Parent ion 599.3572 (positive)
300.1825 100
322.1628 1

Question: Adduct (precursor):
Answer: [2M+H]+
Question: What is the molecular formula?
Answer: C16H21N5O
Question: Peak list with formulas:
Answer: 300.1825 C16H22N5O+
Question: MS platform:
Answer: Bruker timsTOF Pro 2
Question: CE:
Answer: 20 eV
Question: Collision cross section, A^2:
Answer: 242.9
